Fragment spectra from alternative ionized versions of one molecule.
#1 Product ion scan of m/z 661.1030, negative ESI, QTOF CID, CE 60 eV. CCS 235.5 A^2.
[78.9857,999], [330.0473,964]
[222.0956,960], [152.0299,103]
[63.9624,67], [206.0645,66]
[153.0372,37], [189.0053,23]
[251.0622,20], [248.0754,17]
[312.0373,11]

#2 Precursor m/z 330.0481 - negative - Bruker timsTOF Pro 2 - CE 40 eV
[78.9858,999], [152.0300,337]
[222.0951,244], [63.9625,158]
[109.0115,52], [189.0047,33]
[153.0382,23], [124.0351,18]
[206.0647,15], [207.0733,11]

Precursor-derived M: 331.0551 from 661.1030 as [2M-H]-, 331.0554 from 330.0481 as [M-H]-.
Formula: C13H17NO5S2
Fragments: from the [2M-H]- precursor, 330.0473 C13H16NO5S2-, 206.0645 C11H12NOS-, 152.0299 C8H8OS-, 78.9857 CH3O2S-, 63.9624 O2S-
Smiles: OC(=O)C1CCCN1C(=O)c1cc(CS(C)(=O)=O)c(C)s1
